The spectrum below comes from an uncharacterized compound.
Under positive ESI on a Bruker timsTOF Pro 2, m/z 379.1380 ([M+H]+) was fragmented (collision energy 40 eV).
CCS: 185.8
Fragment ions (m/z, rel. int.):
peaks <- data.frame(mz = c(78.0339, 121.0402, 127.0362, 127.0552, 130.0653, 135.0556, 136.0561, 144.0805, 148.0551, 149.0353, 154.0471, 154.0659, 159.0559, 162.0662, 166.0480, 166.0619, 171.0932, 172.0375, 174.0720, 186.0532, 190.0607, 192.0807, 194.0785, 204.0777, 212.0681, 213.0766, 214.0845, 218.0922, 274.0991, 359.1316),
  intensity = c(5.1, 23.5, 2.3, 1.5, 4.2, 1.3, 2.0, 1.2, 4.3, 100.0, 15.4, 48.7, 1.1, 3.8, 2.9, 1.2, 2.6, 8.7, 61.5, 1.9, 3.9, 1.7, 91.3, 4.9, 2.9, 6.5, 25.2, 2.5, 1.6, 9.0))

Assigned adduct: [M+H]+. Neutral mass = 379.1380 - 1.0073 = 378.1307 Da.
formula_candidates=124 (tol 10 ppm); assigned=C18H17F3N4O2; error=+1.0 ppm; rdbe=11
Explained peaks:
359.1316 C18H17F2N4O2+, loss of hydrogen fluoride (FH)
214.0845 C11H11F3N+, loss of C7H7N3O2
172.0375 C8H5F3N+, loss of C10H13N3O2
149.0353 C7H5N2O2+, loss of C11H13F3N2
121.0402 C6H5N2O+, loss of C12H13F3N2O
Solution: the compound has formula C18H17F3N4O2 and SMILES O=C(N)c1ccc(C(=O)NC2CCN(c3ccccc3C(F)(F)F)C2)cn1.
